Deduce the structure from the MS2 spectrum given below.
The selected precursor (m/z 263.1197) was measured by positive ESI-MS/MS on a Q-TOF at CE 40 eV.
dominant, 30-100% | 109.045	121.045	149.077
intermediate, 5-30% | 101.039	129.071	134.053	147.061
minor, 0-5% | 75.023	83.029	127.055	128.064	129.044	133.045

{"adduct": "[M+H]+", "neutral_mass": "262.1118", "precursor_ion": "C14H16FN2O2+", "diagnostic_ions": "109.045 = fluorobenzyl", "formula": "C14H15FN2O2", "smiles": "COCc1noc(C2(c3cccc(F)c3)CCC2)n1"}
